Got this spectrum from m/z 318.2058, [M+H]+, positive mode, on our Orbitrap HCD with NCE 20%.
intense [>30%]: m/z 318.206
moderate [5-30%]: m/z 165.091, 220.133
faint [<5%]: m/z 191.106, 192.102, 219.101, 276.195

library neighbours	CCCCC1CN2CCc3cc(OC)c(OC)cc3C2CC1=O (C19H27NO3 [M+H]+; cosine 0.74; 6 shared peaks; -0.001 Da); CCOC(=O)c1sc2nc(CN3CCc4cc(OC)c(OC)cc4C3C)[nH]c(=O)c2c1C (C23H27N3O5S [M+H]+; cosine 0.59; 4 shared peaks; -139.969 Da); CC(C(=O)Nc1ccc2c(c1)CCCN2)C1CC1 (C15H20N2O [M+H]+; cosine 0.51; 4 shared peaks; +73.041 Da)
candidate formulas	C9H25F2N7O3 (-0.5 ppm), C14H28ClN5O (+0.9 ppm), C17H29F2NS (-1.1 ppm), C19H27NO3 (-1.8 ppm); 8 CHNOPSFCl formulas within 5 ppm
formula	C19H27NO3
rdbe	7
smiles	COc1cc2c(cc1OC)C1CC(=O)C(CC(C)C)CN1CC2
name	Tetrabenazine
